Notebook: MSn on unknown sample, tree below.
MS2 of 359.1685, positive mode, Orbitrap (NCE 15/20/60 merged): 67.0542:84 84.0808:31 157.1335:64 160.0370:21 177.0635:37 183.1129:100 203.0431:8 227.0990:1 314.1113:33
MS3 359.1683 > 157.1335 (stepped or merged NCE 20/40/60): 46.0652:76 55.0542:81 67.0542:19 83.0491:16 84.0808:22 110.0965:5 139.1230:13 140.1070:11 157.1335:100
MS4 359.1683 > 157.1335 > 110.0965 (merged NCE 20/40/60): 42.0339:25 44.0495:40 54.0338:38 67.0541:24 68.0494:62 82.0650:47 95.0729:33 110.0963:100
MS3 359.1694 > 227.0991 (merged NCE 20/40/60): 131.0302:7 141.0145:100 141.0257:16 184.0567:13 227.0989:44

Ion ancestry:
C16H22F3N4O2+ -(C8H5F3N2O)-> C8H17N2O+ -(CH5NO)-> C7H12N+
Q: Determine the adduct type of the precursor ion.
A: [M+H]+
Q: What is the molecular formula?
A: C16H21F3N4O2
Q: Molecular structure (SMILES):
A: CCNC(=O)C1(CNC(=O)NCc2cnccc2C(F)(F)F)CCC1
